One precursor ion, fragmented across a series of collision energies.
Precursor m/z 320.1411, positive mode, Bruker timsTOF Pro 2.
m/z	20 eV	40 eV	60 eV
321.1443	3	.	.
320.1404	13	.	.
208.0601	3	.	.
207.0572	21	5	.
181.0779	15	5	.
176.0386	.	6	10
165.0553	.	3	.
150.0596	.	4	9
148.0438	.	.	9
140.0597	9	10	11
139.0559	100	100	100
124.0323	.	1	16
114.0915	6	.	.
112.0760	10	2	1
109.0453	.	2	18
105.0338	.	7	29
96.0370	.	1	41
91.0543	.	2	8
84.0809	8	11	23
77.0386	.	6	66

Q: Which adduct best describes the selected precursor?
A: [M+H]+
Q: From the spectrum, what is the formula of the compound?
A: C16H18FN3O3
Q: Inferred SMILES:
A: COc1ccc(Cc2noc(C3(C)CCCNC3=O)n2)cc1F
